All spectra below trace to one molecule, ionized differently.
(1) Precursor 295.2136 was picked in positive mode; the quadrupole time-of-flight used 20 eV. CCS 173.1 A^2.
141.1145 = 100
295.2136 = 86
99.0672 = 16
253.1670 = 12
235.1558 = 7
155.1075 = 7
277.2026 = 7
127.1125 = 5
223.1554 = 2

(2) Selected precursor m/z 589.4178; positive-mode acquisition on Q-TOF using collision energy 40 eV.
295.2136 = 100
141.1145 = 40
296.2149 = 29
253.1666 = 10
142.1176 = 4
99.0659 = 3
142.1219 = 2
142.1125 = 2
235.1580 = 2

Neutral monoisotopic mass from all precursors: 294.2063 from 295.2136 as [M+H]+; 294.2053 from 589.4178 as [2M+H]+.
Molecular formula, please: C15H26N4O2. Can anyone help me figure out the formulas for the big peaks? from the [M+H]+ precursor, 253.1670 C12H21N4O2+, 235.1558 C12H19N4O+, 155.1075 C9H15O2+, 141.1145 C6H13N4+, 99.0672 C3H7N4+. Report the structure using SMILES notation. CC(C)C1OCCCC1C(=O)NCc1nncn1C(C)C.
